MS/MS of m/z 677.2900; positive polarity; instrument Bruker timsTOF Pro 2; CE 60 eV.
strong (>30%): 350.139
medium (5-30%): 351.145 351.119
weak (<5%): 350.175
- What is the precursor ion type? [2M+Na]+
- Predicted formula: C17H18FN5O
- Can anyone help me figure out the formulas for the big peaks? 350.139 C17H18FN5NaO+
